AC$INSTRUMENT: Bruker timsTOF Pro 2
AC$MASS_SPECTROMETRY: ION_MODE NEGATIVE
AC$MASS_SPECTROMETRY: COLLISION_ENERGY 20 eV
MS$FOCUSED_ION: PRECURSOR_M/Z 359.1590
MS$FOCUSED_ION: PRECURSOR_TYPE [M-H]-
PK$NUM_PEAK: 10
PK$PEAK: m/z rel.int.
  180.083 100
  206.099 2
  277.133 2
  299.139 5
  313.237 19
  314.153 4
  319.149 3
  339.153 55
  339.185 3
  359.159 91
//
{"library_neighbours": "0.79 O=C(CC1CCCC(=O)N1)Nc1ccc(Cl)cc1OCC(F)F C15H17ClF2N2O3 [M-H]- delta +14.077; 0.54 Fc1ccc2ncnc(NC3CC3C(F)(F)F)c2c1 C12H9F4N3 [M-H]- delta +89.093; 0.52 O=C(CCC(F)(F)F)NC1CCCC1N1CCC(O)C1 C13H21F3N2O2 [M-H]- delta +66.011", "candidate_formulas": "C13H29ClN2O7 (-0.1 ppm), C17H23F3N2O3 (+0.6 ppm), C9H26Cl2N10O (-1.5 ppm), C22H29ClS (-4.4 ppm); 69 CHNOPSFCl formulas within 10 ppm", "formula": "C17H23F3N2O3", "smiles": "CC(C)N1C(=O)CC(NC(=O)C2C3CCC(CC3)C2C(F)(F)F)C1=O"}
